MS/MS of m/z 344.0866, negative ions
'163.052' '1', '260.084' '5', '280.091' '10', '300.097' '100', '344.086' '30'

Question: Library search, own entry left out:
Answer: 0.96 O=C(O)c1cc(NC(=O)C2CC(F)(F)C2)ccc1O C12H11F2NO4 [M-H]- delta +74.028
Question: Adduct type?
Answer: [M-H]-
Question: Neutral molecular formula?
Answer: C14H14F3N3O4
Question: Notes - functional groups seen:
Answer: carboxylic acid, amide, lactam, pyridine, trifluoromethyl
Question: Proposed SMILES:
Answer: O=C(O)c1ccc(C(=O)NC2CCCN(CC(F)(F)F)C2=O)nc1
Question: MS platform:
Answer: Bruker timsTOF Pro 2
Question: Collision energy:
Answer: 20 eV
Question: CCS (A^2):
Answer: 186.8
